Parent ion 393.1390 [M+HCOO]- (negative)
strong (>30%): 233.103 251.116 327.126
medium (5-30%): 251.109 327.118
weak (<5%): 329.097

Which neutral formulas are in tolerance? C14H19F3N4O3 (-0.4 ppm), C21H26Cl2 (-1.0 ppm), C11H20N6O7 (+4.2 ppm), C18H27Cl2FO (-4.3 ppm), C12H16F4N8 (-7.5 ppm); 71 CHNOPSFCl formulas within 10 ppm
Neutral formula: C14H19F3N4O3
Assign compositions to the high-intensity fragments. 327.126 C14H17F2N4O3-; 233.103 C9H12F3N4-
Top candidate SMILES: COCC1(C(N)=O)CCCN1C(=O)c1cnn(CCC(F)(F)F)c1
MS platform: Bruker timsTOF Pro 2
Which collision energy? 20 eV
Collision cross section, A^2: 184.8
